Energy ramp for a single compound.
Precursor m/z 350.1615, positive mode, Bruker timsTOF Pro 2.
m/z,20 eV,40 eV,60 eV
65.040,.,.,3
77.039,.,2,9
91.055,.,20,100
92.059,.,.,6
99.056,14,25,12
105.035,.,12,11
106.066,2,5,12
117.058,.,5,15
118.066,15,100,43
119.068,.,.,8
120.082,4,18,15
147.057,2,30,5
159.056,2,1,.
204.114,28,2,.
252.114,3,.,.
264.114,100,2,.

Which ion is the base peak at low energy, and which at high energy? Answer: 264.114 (C16H14N3O+) and 91.055 (C7H7+), respectively.
- What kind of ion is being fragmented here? [M+H]+
- Write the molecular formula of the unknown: C19H19N5O2
- Deduced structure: O=C1NCCN1Cc1ccccc1NCc1nnc(-c2ccccc2)o1
- Compound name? 1-[(2-{[(5-phenyl-1,3,4-oxadiazol-2-yl)methyl]amino}phenyl)methyl]imidazolidin-2-one
